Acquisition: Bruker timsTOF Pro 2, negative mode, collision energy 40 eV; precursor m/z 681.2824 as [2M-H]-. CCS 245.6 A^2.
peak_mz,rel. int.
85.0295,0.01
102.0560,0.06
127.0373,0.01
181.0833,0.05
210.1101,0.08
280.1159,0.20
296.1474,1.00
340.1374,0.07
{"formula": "C17H21F2NO4", "precursor_ion": "C34H41F4N2O8-", "fragments": "280.1159 C15H16F2NO2-, 210.1101 C12H14F2N-, 102.0560 C4H8NO2-", "name": "3-{4-[(3,4-difluorophenyl)methyl]piperidin-1-yl}-2-methoxy-2-methyl-3-oxopropanoic acid", "smiles": "COC(C)(C(=O)O)C(=O)N1CCC(Cc2ccc(F)c(F)c2)CC1"}
